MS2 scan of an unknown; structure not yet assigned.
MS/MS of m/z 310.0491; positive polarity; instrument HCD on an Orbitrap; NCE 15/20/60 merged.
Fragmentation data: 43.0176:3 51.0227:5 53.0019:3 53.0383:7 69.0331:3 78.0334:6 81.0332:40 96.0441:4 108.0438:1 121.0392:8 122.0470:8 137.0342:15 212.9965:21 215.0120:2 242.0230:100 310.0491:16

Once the [M+H]+ adduct is accounted for, M = 310.0491 - 1.0073 = 309.0418 Da.
We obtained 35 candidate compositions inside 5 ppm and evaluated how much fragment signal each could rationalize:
C10H13F2N3O2S2 +0.3 ppm, 100%
C12H11N3O5S -0.4 ppm, 100%
C14H8N5O2P +0.8 ppm, 100%
C11H9FN5O3P -2.8 ppm, 100%
C9H12FN3O6S -4.1 ppm, 100%
C12H11N3O5S or C14H8N5O2P? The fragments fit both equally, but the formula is C12H11N3O5S (-0.4 ppm, RDBE 9).
Working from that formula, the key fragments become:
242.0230 C8H8N3O4S+, loss of C4H4O
212.9965 C7H5N2O4S+, loss of C5H7NO
137.0342 C6H5N2O2+, loss of C6H7NO3S
122.0470 C6H6N2O+, loss of C6H6NO4S
121.0392 C6H5N2O+, loss of C6H7NO4S
81.0332 C5H5O+, loss of C7H7N3O4S
78.0334 C5H4N+, loss of C7H8N2O5S
53.0383 C4H5+, loss of C8H7N3O5S
51.0227 C4H3+, loss of C8H9N3O5S
Putative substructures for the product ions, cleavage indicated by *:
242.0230 *CNS(=O)(=O)c1ccc(-c2nnc(C)o2)o1
212.9965 *S(=O)(=O)c1ccc(-c2nnc(C)o2)o1
137.0342 *c1ccc(-c2nnc(*)o2)o1
81.0332 *Cc1ccco1
Identified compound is N-[(FURAN-2-YL)METHYL]-5-(5-METHYL-1,3,4-OXADIAZOL-2-YL)FURAN-2-SULFONAMIDE; C12H11N3O5S; Cc1nnc(-c2ccc(S(=O)(=O)NCc3ccco3)o2)o1
